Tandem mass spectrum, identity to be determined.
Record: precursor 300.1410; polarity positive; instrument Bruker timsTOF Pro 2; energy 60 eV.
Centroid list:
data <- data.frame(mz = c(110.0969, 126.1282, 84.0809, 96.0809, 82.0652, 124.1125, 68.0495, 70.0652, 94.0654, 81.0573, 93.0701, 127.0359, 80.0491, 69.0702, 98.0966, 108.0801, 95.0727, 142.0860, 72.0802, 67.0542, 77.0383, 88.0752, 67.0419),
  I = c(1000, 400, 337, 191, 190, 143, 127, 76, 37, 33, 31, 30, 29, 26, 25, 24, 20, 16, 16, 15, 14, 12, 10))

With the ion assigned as [M+H]+, the free molecule has mass 300.1410 - 1.0073 = 299.1337.
27 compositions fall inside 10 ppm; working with C15H19F2NO3 (+1.4 ppm; RDBE 6).
Sub-formulas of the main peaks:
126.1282 C8H16N+, loss of C7H4F2O3
110.0969 C7H12N+, loss of C8H8F2O3
96.0809 C6H10N+, loss of C9H10F2O3
84.0809 C5H10N+, loss of C10H10F2O3; tetrahydropyridinium (piperidine type)
82.0652 C5H8N+, loss of C10H12F2O3
Cleavage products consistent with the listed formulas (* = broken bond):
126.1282 *C1CCN(C(*)CC)CC1
84.0809 *C1CCN(*)CC1
82.0652 *C1CCN(*)CC1
In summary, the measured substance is CCC(C(=O)O)N1CCC(Oc2ccc(F)cc2F)CC1, of composition C15H19F2NO3.
